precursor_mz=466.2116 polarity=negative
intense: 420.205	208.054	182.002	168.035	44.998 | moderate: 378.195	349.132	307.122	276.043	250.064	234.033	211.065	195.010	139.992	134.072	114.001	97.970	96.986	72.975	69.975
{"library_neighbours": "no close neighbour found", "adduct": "[M+HCOO]-", "formula": "C20H31N5O3S", "neutral_losses": "CH2O2 (formic acid from the adduct) to 420.205", "name": "N-BUTYL-1-[4-ACETAMIDO-5-(PYRROLIDINE-1-CARBONYL)-1,3-THIAZOL-2-YL]PIPERIDINE-4-CARBOXAMIDE", "smiles": "CCCCNC(=O)C1CCN(c2nc(NC(C)=O)c(C(=O)N3CCCC3)s2)CC1", "instrument": "Orbitrap ID-X, MSn scans merged into one pseudo-MS2", "collision_energy": "stepped or merged NCE 15/20/40/60"}
